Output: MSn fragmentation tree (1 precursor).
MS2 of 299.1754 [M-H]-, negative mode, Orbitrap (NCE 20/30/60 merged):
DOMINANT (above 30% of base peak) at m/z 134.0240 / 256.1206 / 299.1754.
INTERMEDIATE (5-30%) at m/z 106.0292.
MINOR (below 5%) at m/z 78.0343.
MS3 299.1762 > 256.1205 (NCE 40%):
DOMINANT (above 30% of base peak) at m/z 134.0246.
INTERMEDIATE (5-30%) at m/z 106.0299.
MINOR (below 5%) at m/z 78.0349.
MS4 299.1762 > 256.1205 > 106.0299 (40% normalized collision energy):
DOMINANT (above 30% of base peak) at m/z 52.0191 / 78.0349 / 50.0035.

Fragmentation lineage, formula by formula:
C18H23N2O2- -(C3H7)-> C15H16N2O2- -(C9H12NO)-> C6H4NO-
FORMULA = C18H24N2O2
SMILES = c1cc(OC(C)C)ccc1NC(=O)C(C(C)C)n1cccc1
